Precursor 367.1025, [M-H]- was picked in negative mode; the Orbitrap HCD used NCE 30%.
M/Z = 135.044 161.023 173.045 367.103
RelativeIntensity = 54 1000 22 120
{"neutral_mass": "368.1107", "formula": "C17H20O9", "fragments": "161.023 C9H5O3-; 135.044 C8H7O2-", "class": "Alcohols and polyols", "np_class": "Shikimates and Phenylpropanoids > Phenylpropanoids (C6-C3)", "smiles": "c1c(C=CC(=O)OC2CC(O)(C(=O)OC)CC(O)C2O)ccc(O)c1O", "reported_from": "Sinoadina racemosa, Chimarrhis turbinata and 16 more"}
